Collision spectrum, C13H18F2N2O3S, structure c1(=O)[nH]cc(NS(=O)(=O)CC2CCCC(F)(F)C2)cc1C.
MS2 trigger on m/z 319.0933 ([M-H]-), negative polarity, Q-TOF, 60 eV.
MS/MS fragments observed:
+++ [above 30% of base peak]:
123.0325
++ [5-30%]:
185.0016; 137.0344; 123.0565; 122.0490; 122.0250; 109.0409
+ [below 5%]:
121.0406; 95.0373; 61.9699
Ion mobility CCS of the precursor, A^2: 172.2
